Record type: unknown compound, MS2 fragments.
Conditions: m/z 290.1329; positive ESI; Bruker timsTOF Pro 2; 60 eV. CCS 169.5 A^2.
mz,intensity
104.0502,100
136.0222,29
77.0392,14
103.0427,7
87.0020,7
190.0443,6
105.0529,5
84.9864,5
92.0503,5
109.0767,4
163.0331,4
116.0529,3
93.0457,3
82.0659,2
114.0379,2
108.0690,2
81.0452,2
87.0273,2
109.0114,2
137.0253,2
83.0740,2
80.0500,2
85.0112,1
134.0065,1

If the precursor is [M+H]+, then M = 290.1329 - 1.0073 = 289.1256 Da.
Accurate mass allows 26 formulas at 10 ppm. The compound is C15H19N3OS (+2.6 ppm, 8 rings plus double bonds).
What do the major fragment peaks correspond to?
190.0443 C9H8N3S+, loss of C6H12O
163.0331 C8H7N2S+, loss of C7H13NO
92.0503 C6H6N+, loss of C9H14N2OS
87.0020 C2H3N2S+, loss of C13H17NO
84.9864 C2HN2S+, loss of C13H19NO
77.0392 C6H5+, loss of C9H15N3OS; phenyl
Rough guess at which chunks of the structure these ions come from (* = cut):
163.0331 *c1nc(-c2ccccc2)ns1
87.0020 *c1nsc(*)n1
84.9864 *c1nsc(*)n1
77.0392 *c1ccccc1
Formula C15H19N3OS - structure CCOC1CCN(c2nc(-c3ccccc3)ns2)CC1.
